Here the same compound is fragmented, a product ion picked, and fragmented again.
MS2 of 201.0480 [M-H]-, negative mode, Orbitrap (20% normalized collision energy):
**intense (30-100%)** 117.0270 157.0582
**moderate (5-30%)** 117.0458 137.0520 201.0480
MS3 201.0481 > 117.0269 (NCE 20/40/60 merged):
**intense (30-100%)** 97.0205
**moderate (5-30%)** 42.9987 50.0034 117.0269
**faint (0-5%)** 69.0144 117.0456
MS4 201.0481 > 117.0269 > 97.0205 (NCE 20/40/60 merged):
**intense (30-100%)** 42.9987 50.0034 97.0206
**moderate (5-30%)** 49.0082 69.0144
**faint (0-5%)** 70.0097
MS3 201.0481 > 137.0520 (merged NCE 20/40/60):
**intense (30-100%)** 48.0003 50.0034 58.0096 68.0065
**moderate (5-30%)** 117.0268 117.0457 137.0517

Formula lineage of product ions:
C8H7F2N2O2- -(C4H4O2)-> C4H3F2N2- -(FH)-> C4H2FN2-
C8H7F2N2O2- -(CHFO2)-> C7H6FN2-
FORMULA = C8H8F2N2O2
SMILES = O=C(O)c1cn(C2CC2)nc1C(F)F
